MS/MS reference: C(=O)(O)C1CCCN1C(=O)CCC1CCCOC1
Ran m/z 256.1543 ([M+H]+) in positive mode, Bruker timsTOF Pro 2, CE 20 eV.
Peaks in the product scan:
"m/z","relative abundance"
"70.065","12"
"95.086","8"
"97.065","30"
"116.071","72"
"123.081","12"
"141.092","29"
"210.150","4"
"256.155","100"
Ion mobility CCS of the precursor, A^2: 157.5
